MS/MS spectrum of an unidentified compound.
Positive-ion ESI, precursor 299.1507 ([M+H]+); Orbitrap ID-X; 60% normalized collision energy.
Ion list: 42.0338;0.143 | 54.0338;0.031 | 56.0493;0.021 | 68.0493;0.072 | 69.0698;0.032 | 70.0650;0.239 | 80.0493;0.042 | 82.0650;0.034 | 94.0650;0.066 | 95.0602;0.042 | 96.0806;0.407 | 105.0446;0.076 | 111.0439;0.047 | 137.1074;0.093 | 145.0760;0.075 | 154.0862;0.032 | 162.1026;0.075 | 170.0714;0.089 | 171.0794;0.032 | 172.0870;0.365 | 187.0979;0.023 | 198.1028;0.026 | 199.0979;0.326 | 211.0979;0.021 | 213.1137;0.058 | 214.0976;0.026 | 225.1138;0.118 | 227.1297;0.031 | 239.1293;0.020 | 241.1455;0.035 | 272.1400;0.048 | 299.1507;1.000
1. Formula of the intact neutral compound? C16H18N4O2
2. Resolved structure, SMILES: Cc1cc(N2CC3COCC(C2)O3)nc(-c2cccnc2)n1
